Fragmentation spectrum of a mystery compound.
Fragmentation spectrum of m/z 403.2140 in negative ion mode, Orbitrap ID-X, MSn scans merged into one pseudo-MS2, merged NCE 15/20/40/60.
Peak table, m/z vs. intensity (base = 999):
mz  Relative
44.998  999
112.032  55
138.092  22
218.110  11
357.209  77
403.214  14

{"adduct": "[M+HCOO]-", "neutral_losses": "CH2O2 (formic acid from the adduct) to 357.209", "formula": "C20H27FN4O", "groups": "amide; piperidine; pyrimidine; aryl fluoride", "smiles": "O=C(NC12CCCC1N(c1cc(F)ncn1)CCC2)C1CC2CCCC21"}
